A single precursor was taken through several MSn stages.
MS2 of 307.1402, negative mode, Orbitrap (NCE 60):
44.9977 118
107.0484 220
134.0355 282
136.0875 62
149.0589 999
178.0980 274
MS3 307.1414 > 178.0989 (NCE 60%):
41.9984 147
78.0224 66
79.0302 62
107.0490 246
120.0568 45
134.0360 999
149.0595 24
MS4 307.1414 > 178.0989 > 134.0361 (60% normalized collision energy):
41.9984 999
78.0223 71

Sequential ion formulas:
C14H19N4O4- -(C5H7NO3)-> C9H12N3O- -(C3H8)-> C6H4N3O-
adduct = [M+HCOO]-
formula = C13H18N4O2
smiles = CCN(C(C)=O)c1ccc(NC(=O)NC2CC2)cn1
